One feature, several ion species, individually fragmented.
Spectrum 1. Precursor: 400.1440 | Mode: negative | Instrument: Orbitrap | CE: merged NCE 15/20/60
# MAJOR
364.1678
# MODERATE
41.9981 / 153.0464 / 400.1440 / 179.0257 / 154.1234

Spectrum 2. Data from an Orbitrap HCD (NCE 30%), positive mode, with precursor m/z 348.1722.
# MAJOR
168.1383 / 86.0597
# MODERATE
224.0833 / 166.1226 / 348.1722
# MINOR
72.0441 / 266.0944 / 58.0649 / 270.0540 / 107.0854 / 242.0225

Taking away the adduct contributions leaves 365.1746 from 400.1440 as [M+Cl]-; 365.1755 from 348.1722 as [M+H-H2O]+.
- State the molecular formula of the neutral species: C18H24FN3O4
- Key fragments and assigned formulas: from the [M+Cl]- precursor, 364.1678 C18H23FN3O4-; 179.0257 C8H4FN2O2-; 154.1234 C9H16NO-; 41.9981 CNO-
- Translate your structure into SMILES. NC(=O)c1cc(NC(=O)N2CCOCC2C2CCCCC2O)ccc1F
